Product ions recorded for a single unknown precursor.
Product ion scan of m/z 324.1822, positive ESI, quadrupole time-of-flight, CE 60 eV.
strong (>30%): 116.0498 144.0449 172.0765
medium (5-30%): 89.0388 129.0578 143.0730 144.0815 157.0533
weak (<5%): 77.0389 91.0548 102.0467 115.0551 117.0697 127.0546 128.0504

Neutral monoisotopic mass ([M+H]+): 324.1822 - 1.0073 = 323.1749 Da
23 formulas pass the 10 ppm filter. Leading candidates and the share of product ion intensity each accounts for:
C18H21N5O +1.0 ppm, 100%
C15H22FN5O2 -2.6 ppm, 100%
C16H26N3O2P -4.1 ppm, 100%
C15H25N5OS -9.5 ppm, 100%
Fragment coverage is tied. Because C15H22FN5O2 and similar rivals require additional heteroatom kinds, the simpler C18H21N5O is chosen (+1.0 ppm; RDBE 11).
Peak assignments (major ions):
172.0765 C11H10NO+, loss of C7H12N4
144.0815 C10H10N+, loss of C8H12N4O
144.0449 C9H6NO+, loss of C9H16N4
143.0730 C10H9N+, loss of C8H13N4O
129.0578 C9H7N+, loss of C9H15N4O
116.0498 C8H6N+, loss of C10H16N4O
Fragment-to-structure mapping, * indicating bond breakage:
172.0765 *C(=O)c1cn(CC)c2ccccc12
144.0815 *c1cn(CC)c2ccccc12
144.0449 *C(=O)c1cn(*)c2ccccc12
143.0730 *c1cn(CC)c2ccccc12
Candidate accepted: CCn1cc(C(=O)N2CCCC2Cn2ccnn2)c2ccccc21, C18H21N5O.
